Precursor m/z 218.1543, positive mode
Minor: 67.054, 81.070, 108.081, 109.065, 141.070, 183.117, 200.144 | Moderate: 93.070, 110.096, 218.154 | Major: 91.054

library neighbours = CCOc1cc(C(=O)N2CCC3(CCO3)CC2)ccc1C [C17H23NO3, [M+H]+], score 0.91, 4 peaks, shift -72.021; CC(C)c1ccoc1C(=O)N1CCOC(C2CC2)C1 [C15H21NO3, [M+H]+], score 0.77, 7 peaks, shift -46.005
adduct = [M+H]+
candidate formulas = C14H19NO (+1.7 ppm), C11H20FNO2 (-3.6 ppm)
formula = C14H19NO
precursor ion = C14H20NO+
fragments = 110.096 C7H12N+, 108.081 C7H10N+, 93.070 C7H9+, 91.054 C7H7+, 67.054 C5H7+
smiles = NC1C2CCCC2C1OCc1ccccc1
instrument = Orbitrap ID-X
collision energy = NCE 20
